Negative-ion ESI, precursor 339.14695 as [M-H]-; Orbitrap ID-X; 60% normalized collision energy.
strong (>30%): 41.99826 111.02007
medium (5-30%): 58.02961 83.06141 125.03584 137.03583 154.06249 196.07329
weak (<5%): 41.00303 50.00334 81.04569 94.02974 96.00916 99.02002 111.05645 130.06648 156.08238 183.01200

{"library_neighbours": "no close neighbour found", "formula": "C18H20N4O3", "fragments": "154.06249 C6H8N3O2-, 137.03583 C6H5N2O2-, 125.03584 C5H5N2O2-, 111.02007 C4H3N2O2-, 41.99826 CNO-", "groups": "amide; imide; urea; benzene ring; indole; piperazine", "smiles": "Cc1ccc2[nH]cc(CCC(=O)N3CCN4C(=O)NC(=O)C4C3)c2c1"}
